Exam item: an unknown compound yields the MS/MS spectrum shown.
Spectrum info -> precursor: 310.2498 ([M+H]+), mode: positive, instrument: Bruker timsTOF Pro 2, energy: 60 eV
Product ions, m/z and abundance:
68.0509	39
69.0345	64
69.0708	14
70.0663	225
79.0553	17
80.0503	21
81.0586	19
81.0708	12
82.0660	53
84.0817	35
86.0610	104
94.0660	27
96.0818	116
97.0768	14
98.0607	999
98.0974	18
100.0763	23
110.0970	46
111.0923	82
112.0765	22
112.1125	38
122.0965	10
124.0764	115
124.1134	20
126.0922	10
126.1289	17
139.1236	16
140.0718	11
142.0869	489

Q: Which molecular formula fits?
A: C17H31N3O2
Q: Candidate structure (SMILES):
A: O=C1CCCN1CC(O)CN1CCCN(C2CCCC2)CC1
